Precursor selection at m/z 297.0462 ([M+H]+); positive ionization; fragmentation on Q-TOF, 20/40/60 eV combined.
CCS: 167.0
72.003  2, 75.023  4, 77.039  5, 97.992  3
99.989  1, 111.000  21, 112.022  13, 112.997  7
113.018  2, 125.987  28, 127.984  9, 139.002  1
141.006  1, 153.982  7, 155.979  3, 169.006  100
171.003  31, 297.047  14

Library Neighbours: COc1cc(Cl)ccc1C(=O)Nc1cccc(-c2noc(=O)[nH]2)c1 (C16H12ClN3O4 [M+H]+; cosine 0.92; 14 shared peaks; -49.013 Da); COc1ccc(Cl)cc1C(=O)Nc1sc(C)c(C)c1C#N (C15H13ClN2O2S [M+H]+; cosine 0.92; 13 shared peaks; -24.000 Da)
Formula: C13H13ClN2O2S
Fragments: 153.982 C7H3ClO2+, 125.987 C6H3ClO+, 112.022 C5H6NS+, 111.000 C6H4Cl+, 97.992 C5H3Cl+, 77.039 C6H5+, 75.023 C6H3+
Diagnostic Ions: 77.039 = phenyl
Smiles: COc1ccc(Cl)cc1C(=O)NCc1nc(C)cs1
